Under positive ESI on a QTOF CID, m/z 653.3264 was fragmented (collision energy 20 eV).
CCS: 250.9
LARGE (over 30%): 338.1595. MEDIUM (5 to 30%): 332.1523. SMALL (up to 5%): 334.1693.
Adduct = [2M+Na]+
Formula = C16H21N5O2
